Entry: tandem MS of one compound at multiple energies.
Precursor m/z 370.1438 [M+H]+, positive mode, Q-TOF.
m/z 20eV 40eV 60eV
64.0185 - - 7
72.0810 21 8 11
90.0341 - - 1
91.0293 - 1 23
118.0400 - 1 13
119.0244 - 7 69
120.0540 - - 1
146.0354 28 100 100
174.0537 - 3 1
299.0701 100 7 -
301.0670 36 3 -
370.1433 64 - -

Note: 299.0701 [C15H12ClN4O+] is the top peak at low CE, replaced by 146.0354 [C7H4N3O+] once the energy is high.
Q: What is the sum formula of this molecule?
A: C19H20ClN5O
Q: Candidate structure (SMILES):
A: O=C(NCC(c1cccc(Cl)c1)N1CCCC1)c1ccc2nncn2c1
